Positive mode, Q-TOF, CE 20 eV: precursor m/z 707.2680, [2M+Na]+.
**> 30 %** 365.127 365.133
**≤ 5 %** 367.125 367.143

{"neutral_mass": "342.1391", "formula": "C16H20F2N2O4", "precursor_ion": "C32H40F4N4NaO8+"}
